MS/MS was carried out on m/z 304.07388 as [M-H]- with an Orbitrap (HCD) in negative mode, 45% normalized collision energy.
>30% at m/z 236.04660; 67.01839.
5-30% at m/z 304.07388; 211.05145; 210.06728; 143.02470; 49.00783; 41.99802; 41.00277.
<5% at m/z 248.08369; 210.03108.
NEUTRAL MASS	305.0800
DIAGNOSTIC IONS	41.99802 = cyanate
FORMULA	C17H11N3O3
RDBE	14
GROUPS	amide, benzene ring, pyridine, furan
SMILES	O=C(Nc1cccc(-c2nc3ncccc3o2)c1)c1ccco1
NAME	N-[3-([1,3]oxazolo[4,5-b]pyridin-2-yl)phenyl]furan-2-carboxamide
